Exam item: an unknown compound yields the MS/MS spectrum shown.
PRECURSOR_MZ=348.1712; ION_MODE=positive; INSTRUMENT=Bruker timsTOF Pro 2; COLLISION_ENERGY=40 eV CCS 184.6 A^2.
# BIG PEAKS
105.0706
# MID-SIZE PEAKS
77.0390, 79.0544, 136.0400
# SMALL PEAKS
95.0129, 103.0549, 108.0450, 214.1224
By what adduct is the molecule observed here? [M+H]+. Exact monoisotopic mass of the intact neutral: 347.1634. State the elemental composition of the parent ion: C21H22N3O2+. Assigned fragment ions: 136.0400 C7H6NO2+, 105.0706 C8H9+, 103.0549 C8H7+, 79.0544 C6H7+, 77.0390 C6H5+. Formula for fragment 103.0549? C8H7+. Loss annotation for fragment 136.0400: C14H16N2. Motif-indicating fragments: 77.0390 = phenyl. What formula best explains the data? C21H21N3O2. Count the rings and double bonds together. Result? 13. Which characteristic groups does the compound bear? amide, aniline nitrogen, benzene ring, pyridine. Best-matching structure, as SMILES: Cc1ccccc1CNc1ccccc1NC(=O)c1ccc(=O)n(C)c1. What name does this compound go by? 1-methyl-N-(2-{[(2-methylphenyl)methyl]amino}phenyl)-6-oxo-1,6-dihydropyridine-3-carboxamide.
